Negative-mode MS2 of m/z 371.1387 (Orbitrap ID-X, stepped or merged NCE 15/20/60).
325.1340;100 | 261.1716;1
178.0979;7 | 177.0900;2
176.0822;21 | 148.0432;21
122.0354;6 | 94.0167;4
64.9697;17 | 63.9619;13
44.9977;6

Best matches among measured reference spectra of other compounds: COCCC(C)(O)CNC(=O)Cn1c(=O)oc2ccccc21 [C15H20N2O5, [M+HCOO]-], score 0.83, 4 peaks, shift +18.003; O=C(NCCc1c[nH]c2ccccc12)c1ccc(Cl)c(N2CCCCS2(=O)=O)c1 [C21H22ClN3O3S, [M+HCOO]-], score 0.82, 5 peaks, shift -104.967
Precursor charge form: [M+HCOO]-
Candidate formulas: C14H22N4O3S (-2.3 ppm), C14H25ClF2N2S (+3.0 ppm), C14H19FN4O4 (+4.5 ppm); 18 CHNOPSFCl formulas within 5 ppm
From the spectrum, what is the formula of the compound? C14H22N4O3S
Precursor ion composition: C15H23N4O5S-
Which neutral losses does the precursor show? CH2O2 (formic acid from the adduct) to 325.1340
Structure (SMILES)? O=C(c1cn[nH]c1)N1CCC(S(=O)(=O)N2CCCCC2)CC1
